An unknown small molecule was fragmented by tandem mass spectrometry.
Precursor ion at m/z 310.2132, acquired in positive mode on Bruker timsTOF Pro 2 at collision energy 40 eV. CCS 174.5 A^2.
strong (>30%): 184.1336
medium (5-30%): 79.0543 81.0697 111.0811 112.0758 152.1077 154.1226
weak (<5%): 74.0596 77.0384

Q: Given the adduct [M+H]+, what is the neutral mass? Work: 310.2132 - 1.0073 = 309.2059 Da.
At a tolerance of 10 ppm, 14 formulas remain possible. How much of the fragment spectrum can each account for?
C9H27N9OS 0.0 ppm, 78%
C16H27N3O3 +2.2 ppm, 100%
C10H28N7O2P +5.5 ppm, 78%
Result: C16H27N3O3 explains the most MS/MS signal at +2.2 ppm, RDBE 5.
Explaining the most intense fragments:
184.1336 C10H18NO2+, loss of C6H10N2O
154.1226 C9H16NO+, loss of C7H12N2O2
152.1077 C9H14NO+, loss of C7H14N2O2
112.0758 C6H10NO+, loss of C10H18N2O2
111.0811 C7H11O+, loss of C9H17N3O2
Explained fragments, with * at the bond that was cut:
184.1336 *CN1CCOC2CCC(OC)CC21
154.1226 *CN1CCOC2CCC(*)CC21
152.1077 *CN1CCOC2CCC(*)CC21
111.0811 *C1CCC(OC)CC1*
Hence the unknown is COC1CCC2OCCN(Cc3nc(CC(C)C)no3)C2C1, corresponding to C16H27N3O3.
